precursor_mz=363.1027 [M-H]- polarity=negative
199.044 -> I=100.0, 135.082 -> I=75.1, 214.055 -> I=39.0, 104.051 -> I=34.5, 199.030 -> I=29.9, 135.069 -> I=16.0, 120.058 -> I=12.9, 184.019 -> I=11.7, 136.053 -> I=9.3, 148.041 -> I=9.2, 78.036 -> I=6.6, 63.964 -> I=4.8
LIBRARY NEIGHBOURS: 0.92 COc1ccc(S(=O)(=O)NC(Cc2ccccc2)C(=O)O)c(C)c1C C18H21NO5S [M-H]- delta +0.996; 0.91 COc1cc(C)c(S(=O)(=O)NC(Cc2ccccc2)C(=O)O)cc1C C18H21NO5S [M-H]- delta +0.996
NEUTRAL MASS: 364.1093
FORMULA: C17H20N2O5S
SMILES: COc1cc(C)c(S(=O)(=O)NC(Cc2ccncc2)C(=O)O)cc1C
INSTRUMENT: Bruker timsTOF Pro 2
COLLISION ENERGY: 40 eV
CCS: 185.9
